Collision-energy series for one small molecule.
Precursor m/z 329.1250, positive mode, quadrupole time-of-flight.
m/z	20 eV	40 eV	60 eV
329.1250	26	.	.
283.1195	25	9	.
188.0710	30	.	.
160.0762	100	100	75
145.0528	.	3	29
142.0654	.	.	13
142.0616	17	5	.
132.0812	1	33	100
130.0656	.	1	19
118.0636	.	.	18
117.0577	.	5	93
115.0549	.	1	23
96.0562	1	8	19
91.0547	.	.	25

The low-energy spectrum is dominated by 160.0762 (C10H10NO+), the high-energy spectrum by 132.0812 (C9H10N+).
Q: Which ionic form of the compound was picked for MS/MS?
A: [M+H]+
Q: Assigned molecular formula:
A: C16H16N4O4
Q: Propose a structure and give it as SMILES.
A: CN1C(=O)CC(C(=O)Nc2ccn(CC(=O)O)n2)c2ccccc21
